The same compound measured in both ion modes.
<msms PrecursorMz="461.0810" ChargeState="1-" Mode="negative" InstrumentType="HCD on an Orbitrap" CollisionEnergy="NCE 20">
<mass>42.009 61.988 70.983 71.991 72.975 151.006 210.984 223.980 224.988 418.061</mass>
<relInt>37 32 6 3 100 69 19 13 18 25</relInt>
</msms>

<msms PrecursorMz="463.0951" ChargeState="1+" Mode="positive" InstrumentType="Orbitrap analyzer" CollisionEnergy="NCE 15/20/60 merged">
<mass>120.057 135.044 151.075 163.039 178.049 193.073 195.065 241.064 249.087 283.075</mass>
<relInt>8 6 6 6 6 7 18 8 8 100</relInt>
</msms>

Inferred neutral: 462.0883 from 461.0810 as [M-H]-; 462.0878 from 463.0951 as [M+H]+
formula: C19H19ClN6O4S
smiles: COc1ccc(C=NNC(=O)CSc2nnnn2-c2ccc(Cl)cc2)c(OC)c1OC
